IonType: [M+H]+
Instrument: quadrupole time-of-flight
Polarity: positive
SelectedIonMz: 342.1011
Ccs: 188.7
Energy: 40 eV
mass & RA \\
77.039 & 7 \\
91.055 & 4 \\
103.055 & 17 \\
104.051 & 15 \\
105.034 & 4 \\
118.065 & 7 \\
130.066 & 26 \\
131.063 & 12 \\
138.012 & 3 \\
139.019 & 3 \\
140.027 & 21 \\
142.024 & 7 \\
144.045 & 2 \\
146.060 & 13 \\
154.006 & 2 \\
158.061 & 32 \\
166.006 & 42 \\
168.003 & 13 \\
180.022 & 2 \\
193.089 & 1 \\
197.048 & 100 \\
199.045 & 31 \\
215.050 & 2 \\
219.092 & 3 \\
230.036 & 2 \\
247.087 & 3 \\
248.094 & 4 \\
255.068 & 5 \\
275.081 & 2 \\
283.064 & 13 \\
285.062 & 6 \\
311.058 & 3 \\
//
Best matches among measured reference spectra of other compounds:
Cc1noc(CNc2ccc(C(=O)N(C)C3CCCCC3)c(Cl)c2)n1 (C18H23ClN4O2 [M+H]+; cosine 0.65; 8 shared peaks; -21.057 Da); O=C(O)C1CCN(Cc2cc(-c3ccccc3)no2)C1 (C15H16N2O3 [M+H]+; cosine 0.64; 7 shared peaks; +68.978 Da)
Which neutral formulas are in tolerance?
C9H18F3NO9 (+1.3 ppm), C11H15F4N5OS (+1.4 ppm), C18H16ClN3O2 (+2.1 ppm), C17H21Cl2NO2 (-3.3 ppm), C10H19F4NO5S (+5.3 ppm); 80 CHNOPSFCl formulas within 10 ppm
So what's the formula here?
C18H16ClN3O2
Contained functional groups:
amide, aniline nitrogen, benzene ring, aryl chloride
Assigned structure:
c1(Cl)cc(NCc2cc(-c3ccccc3)no2)ccc1C(=O)NC
